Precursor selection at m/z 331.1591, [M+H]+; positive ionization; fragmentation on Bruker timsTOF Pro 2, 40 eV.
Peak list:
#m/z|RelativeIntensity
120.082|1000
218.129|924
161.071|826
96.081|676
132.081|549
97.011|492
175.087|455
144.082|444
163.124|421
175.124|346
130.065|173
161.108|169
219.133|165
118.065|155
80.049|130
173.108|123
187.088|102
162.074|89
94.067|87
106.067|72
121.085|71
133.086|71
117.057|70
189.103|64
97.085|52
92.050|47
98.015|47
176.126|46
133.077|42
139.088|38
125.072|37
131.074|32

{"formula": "C17H22N4OS", "smiles": "CN1CCC(CNC(=O)NCc2ccsc2)C1c1cccnc1"}
